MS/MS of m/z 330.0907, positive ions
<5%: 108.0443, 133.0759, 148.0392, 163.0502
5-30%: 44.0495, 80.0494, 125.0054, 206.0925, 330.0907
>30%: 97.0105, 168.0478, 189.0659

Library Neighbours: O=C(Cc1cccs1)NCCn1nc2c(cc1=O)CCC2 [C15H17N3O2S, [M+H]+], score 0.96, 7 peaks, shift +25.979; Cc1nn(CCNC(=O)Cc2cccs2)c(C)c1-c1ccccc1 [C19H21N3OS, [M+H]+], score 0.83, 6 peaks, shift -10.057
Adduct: [M+H]+
Formula: C16H15N3O3S
Smiles: O=C(Cc1cccs1)NCCn1nc(-c2ccco2)ccc1=O
Instrument: Orbitrap ID-X
Collision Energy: NCE 20/30/60 merged
